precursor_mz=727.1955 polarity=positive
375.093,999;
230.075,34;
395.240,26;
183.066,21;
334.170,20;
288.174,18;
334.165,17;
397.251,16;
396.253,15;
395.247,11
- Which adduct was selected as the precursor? [2M+Na]+
- Which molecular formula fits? C15H20N4O2S2
- Which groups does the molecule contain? methoxy; thioether; pyridine; morpholine
- Identify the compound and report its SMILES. c1(SCc2ncc(C)c(OC)c2C)nnc(N2CCOCC2)s1
- Instrument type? Bruker timsTOF Pro 2
- Energy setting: stepped 20/40/60 eV
- Collision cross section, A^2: 256.7
